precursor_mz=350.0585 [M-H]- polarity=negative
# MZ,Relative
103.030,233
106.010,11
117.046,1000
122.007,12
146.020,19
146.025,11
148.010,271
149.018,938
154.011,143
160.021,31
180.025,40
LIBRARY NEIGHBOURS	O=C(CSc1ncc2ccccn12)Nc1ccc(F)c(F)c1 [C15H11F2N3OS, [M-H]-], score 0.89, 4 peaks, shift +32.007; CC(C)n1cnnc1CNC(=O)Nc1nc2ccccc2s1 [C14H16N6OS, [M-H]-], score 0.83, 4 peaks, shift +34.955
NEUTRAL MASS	351.0653
FORMULA	C16H12F3N3OS
FRAGMENTS	160.021 C9H3FNO-; 154.011 C7H2F2NO-; 149.018 C7H5N2S-; 148.010 C7H4N2S-; 117.046 C7H5N2-
NAME	2-{imidazo[1,5-a]pyridin-3-ylsulfanyl}-N-(2,3,4-trifluorophenyl)propanamide
SMILES	c1ccn2c(SC(C)C(=O)Nc3ccc(F)c(F)c3F)ncc2c1
INSTRUMENT	Bruker timsTOF Pro 2
COLLISION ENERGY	60 eV
CCS	170.8
